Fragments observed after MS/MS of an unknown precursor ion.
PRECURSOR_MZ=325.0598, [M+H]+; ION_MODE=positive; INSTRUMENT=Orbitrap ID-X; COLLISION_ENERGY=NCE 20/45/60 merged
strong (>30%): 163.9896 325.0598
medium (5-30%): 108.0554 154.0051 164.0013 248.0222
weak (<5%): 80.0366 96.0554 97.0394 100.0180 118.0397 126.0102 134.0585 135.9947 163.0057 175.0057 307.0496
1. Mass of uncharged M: 324.0526
2. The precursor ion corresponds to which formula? C15H10ClN6O+
3. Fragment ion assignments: 163.9896 C8H3ClNO+, 163.0057 C8H4ClN2+, 154.0051 C7H5ClNO+
4. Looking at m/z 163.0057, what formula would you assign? C8H4ClN2+
5. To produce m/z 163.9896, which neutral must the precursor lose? C7H7N5
6. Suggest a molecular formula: C15H9ClN6O
7. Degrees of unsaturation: 14
8. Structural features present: amide; nitrile; benzene ring; pyrazole; pyrimidine; aryl chloride
9. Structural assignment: N#Cc1ccc(Cl)c(C(=O)Nc2cnn(-c3ncccn3)c2)c1
10. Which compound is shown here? 2-chloro-5-cyano-N-[1-(pyrimidin-2-yl)-1H-pyrazol-4-yl]benzamide
